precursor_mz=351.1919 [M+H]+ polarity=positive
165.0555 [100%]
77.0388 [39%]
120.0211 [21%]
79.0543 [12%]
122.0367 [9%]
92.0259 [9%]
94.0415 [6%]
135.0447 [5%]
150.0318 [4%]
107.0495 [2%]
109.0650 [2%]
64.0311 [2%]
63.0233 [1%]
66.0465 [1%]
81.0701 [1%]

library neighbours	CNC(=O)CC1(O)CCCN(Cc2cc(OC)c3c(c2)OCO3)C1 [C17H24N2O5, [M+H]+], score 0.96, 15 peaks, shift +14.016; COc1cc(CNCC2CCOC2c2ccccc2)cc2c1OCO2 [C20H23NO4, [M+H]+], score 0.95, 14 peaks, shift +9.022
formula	C18H26N2O5
smiles	COc1cc(CN2CCCC(O)(CC(=O)N(C)C)C2)cc2c1OCO2
instrument	Bruker timsTOF Pro 2
collision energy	60 eV
ccs	184.3
